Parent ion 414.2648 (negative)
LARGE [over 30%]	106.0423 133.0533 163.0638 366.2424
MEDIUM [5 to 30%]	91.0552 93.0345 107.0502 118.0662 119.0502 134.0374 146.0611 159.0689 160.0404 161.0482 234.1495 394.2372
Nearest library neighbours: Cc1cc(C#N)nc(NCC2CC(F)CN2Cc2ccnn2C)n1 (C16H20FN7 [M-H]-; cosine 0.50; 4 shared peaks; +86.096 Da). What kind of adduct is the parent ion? [M-H]-. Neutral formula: C25H37NO4. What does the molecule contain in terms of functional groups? phenol, alcohol, secondary amine, benzene ring. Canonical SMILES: C(O)(CNCCCCCCOCCCCc1ccccc1)c1ccc(O)c(CO)c1. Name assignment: salmeterol. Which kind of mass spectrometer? Orbitrap ID-X. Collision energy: NCE 60.
